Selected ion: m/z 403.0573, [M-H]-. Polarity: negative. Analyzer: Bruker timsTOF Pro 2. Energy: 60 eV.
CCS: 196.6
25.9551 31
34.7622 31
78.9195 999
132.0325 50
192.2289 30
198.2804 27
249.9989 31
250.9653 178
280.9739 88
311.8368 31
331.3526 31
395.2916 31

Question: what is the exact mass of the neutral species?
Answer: 404.0648
Question: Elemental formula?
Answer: C18H18BrFN4O
Question: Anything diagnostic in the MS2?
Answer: 78.9195 = bromide
Question: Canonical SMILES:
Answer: Fc1cc(Br)cc2[nH]c(C(=O)N3CCCC3c3cn(C)nc3C)cc12
